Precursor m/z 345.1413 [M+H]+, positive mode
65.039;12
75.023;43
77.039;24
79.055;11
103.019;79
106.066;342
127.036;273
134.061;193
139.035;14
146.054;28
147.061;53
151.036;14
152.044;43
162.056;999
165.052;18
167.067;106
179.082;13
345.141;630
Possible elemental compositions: C14H30ClO3PS (-0.5 ppm), C19H18F2N2O2 (+1.1 ppm), C15H14F2N8 (+8.9 ppm), C14H16F4N6 (-9.4 ppm); 70 CHNOPSFCl formulas within 10 ppm. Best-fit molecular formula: C19H18F2N2O2. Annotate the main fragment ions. 167.067 C10H9F2+; 162.056 C9H8NO2+; 127.036 C7H5F2+. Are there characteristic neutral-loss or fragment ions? 77.039 = phenyl. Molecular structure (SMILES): CNC(=O)c1cccc(C(=O)N2CCCC2c2ccc(F)c(F)c2)c1. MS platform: Bruker timsTOF Pro 2. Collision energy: stepped 20/40/60 eV. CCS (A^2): 175.6.
